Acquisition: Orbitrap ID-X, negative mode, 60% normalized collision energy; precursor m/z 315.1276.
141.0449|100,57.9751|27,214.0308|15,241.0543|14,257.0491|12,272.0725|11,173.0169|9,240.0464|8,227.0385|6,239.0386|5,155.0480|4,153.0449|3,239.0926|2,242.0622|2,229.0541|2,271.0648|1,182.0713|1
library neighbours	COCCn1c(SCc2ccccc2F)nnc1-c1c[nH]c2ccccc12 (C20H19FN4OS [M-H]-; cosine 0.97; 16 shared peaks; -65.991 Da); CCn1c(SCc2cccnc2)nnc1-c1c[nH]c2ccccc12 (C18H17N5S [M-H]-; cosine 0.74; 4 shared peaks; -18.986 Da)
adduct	[M-H]-
candidate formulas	C14H22FN2O3P (-1.0 ppm), C16H20N4OS (-2.9 ppm), C10H19F3N4O4 (-3.0 ppm); 23 CHNOPSFCl formulas within 5 ppm
formula	C16H20N4OS
fragments	272.0725 C13H12N4OS-; 257.0491 C12H9N4OS-; 241.0543 C12H9N4S-; 240.0464 C12H8N4S-; 227.0385 C11H7N4S-
smiles	COCCn1c(SC(C)C)nnc1-c1c[nH]c2ccccc12
